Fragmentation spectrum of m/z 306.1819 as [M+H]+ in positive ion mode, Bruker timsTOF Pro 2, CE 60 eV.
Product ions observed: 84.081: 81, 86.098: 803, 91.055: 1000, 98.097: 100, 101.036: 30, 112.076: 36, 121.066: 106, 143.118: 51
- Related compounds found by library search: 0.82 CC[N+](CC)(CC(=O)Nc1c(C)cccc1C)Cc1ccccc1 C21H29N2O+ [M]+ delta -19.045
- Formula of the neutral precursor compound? C16H23N3O3
- Which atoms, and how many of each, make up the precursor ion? C16H24N3O3+
- For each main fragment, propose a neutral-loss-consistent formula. 143.118 C7H15N2O+; 121.066 C8H9O+; 112.076 C6H10NO+; 101.036 C3H5N2O2+; 98.097 C6H12N+; 91.055 C7H7+; 86.098 C5H12N+; 84.081 C5H10N+
- Translate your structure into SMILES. C1CCN(C(=O)CNC(=O)NCc2ccccc2OC)CC1
- Known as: 3-[(2-methoxyphenyl)methyl]-1-[2-oxo-2-(piperidin-1-yl)ethyl]urea
